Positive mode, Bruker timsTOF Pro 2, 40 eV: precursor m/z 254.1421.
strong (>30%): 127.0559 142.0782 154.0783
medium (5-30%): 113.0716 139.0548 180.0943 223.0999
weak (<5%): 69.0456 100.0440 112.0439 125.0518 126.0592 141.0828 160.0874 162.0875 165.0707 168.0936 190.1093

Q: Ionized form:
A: [M+H]+
Q: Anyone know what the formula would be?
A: C11H16FN5O
Q: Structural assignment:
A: CCc1ncnc(N2CC(NC(=O)NC)C2)c1F
